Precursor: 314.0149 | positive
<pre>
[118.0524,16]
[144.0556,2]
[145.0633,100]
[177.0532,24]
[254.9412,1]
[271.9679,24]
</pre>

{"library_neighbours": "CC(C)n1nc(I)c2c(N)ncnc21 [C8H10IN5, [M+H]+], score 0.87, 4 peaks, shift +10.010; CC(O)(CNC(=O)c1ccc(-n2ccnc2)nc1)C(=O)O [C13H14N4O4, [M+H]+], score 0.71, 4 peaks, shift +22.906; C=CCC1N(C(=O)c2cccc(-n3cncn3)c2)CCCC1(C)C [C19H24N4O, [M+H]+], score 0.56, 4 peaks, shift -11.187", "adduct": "[M+H]+", "formula": "C11H12IN3", "smiles": "c1(I)ccc2ncnc(NC(C)C)c2c1", "name": "6-iodo-N-(propan-2-yl)quinazolin-4-amine", "instrument": "Orbitrap ID-X", "collision_energy": "60% (normalized)"}
